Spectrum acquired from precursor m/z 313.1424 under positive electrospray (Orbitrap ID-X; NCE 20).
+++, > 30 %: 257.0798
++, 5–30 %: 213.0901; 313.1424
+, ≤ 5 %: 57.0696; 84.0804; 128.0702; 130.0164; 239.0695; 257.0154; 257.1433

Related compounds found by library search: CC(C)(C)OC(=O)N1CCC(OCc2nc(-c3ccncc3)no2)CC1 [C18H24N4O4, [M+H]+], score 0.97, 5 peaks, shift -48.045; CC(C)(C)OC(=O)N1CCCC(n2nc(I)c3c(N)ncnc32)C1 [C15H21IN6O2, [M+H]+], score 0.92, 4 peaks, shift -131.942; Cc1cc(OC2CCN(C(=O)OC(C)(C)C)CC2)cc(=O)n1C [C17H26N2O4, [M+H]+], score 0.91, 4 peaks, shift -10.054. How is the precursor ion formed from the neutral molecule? [M+H]+. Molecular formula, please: C14H21ClN4O2. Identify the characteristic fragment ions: 84.0804 = tetrahydropyridinium (piperidine type). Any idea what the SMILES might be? CC(C)(C)OC(=O)N1CCC(Nc2cc(Cl)ncn2)CC1.
